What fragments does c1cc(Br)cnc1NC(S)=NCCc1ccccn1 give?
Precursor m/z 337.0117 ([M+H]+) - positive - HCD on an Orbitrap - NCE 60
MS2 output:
peak 94.0651 / 9 <C6H8N+>; peak 106.0651 / 100 <C7H8N+>; peak 123.0916 / 4; peak 155.9445 / 6 <C5H3BrN+>; peak 165.0479 / 3 <C8H9N2S+>; peak 172.9711 / 4 <C5H6BrN2+>; peak 173.9551 / 56; peak 214.9275 / 73 <C6H4BrN2S+>
